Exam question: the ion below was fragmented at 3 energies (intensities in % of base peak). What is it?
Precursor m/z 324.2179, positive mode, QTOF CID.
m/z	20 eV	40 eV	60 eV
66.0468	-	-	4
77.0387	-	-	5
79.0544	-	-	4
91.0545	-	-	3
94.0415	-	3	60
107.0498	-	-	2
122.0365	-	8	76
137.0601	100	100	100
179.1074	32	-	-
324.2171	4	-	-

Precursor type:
[M+H]+
Top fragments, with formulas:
179.1074 C11H15O2+; 137.0601 C8H9O2+; 122.0365 C7H6O2+; 94.0415 C6H6O+
What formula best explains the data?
C18H29NO4
Annotated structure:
COCC1CC(OC)CN1Cc1ccc(OC(C)C)c(OC)c1
